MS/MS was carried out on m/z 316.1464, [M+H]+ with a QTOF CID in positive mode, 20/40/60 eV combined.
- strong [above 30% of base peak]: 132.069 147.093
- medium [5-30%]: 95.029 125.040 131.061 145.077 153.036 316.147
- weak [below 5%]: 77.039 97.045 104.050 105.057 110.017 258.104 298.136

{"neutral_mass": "315.1383", "precursor_ion": "C17H19FN3O2+", "fragments": "153.036 C8H6FO2+, 125.040 C7H6FO+, 95.029 C6H4F+", "diagnostic_ions": "77.039 = phenyl", "formula": "C17H18FN3O2", "rdbe": "10", "groups": "amide, methoxy, benzene ring, pyrimidine, aryl fluoride", "smiles": "COc1cc(C(=O)NC(c2nccc(C)n2)C2CC2)ccc1F"}
